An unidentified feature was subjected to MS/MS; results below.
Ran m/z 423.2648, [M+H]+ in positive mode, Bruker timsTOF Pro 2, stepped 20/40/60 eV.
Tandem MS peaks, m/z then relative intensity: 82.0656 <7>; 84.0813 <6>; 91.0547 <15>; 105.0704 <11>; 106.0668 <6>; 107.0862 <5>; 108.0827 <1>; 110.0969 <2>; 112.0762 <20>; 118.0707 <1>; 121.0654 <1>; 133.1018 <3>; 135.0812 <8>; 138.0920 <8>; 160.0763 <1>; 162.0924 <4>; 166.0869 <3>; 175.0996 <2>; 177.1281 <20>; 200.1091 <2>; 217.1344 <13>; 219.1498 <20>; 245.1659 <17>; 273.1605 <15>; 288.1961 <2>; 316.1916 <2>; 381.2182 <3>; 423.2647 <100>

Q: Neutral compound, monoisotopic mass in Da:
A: 422.2569
Q: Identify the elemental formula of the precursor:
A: C26H35N2O3+
Q: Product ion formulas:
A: 273.1605 C16H21N2O2+; 245.1659 C15H21N2O+; 219.1498 C13H19N2O+; 177.1281 C12H17O+; 112.0762 C6H10NO+
Q: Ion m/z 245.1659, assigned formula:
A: C15H21N2O+
Q: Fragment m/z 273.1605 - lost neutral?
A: C10H14O
Q: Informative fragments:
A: 91.0547 = benzyl/tropylium, 84.0813 = tetrahydropyridinium (piperidine type)
Q: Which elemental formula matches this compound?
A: C26H34N2O3
Q: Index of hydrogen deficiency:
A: 11
Q: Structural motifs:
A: amide; benzene ring; piperidine
Q: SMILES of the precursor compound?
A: Cc1cc(OC(C)C(=O)N2CCC(C(=O)NCc3ccccc3)CC2)ccc1C(C)C
